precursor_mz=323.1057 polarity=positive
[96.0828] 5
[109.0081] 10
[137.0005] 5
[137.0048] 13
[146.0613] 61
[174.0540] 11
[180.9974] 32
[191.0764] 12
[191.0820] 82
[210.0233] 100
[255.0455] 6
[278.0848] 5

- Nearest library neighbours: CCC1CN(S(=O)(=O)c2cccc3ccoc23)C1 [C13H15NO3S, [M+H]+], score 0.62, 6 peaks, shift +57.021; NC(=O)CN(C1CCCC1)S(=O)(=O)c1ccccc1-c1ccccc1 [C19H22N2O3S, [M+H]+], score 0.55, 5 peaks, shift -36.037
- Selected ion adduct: [M+H]+
- Anyone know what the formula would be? C15H18N2O4S
- What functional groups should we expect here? amide, sulfonamide, benzene ring, furan
- Resolved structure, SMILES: NC(=O)CN(C1CCCC1)S(=O)(=O)c1cc2ccccc2o1
- Instrument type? Bruker timsTOF Pro 2
- Which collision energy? 20 eV
- CCS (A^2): 252.1
